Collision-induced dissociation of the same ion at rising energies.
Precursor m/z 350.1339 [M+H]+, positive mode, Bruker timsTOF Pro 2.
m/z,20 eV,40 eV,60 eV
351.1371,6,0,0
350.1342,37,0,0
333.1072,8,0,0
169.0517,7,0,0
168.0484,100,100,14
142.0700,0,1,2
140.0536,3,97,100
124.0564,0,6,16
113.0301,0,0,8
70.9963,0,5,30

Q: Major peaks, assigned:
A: 124.0564 C7H7FN+
Q: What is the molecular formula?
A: C17H20FN3O2S
Q: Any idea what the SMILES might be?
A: CCCc1nc(C)c(C(=O)N(CCC(N)=O)c2ccc(F)cc2)s1
